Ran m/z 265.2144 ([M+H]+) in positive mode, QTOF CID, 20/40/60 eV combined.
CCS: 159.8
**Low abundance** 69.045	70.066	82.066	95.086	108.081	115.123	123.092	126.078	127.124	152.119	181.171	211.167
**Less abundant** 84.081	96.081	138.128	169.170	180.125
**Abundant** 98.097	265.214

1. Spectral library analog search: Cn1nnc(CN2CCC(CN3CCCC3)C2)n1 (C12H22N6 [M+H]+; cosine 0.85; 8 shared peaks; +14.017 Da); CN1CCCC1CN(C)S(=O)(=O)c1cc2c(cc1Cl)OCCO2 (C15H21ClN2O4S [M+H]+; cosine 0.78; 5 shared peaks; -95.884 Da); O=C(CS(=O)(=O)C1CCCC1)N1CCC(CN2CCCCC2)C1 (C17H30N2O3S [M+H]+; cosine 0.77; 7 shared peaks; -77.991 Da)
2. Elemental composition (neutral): C13H24N6
3. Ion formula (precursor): C13H25N6+
4. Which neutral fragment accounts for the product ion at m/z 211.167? C4H6
5. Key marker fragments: 70.066 = pyrrolinium (proline/pyrrolidine immonium)
6. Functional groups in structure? tertiary amine, pyrrolidine
7. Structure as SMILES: C1CC1CN(C)CC1CCN(Cc2nnn(C)n2)C1
